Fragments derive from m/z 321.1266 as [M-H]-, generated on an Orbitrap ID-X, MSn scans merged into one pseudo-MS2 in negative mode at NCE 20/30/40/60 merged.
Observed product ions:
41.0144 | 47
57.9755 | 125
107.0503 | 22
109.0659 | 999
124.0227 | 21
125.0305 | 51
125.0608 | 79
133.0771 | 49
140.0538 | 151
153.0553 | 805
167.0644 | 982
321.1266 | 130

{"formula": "C16H22N2O3S", "smiles": "CC1CCc2nc(NC(=O)C3CCCCC3C(=O)O)sc2C1"}
